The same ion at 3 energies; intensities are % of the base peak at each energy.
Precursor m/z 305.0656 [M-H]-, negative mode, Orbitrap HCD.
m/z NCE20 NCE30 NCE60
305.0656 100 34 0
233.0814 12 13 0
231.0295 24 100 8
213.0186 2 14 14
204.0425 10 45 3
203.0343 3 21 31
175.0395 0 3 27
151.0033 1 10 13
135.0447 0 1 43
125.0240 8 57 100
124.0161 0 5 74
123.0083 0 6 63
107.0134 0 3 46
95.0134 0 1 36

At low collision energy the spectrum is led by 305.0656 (C15H13O7-); at high energy, 125.0240 (C6H5O3-) takes over.
{"fragments": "233.0814 C13H13O4-; 231.0295 C12H7O5-; 213.0186 C12H5O4-; 204.0425 C11H8O4-; 203.0343 C11H7O4-; 151.0033 C7H3O4-; 135.0447 C8H7O2-; 125.0240 C6H5O3-", "formula": "C15H14O7", "smiles": "C(=O)(OCC)c1ccc(CC(=O)c2ccc(O)c(O)c2O)o1"}
